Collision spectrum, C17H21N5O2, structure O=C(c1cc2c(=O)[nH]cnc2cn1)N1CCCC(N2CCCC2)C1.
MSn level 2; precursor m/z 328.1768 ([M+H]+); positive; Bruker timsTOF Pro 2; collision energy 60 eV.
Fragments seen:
76.0184: 0.02
91.0295: 0.03
103.0296: 0.02
118.0408: 0.07
119.0248: 0.03
146.0360: 1.00
164.0463: 0.10
174.0305: 0.03
Collision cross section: 178.8
